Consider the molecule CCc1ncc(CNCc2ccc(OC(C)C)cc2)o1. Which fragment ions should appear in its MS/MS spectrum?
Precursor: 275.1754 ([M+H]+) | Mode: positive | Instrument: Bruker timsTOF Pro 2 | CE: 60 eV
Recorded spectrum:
77.039 37 C6H5+
79.054 3 C6H7+
83.037 11 C4H5NO+
98.061 8 C5H8NO+
107.050 100 C7H7O+
CCS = 164.8
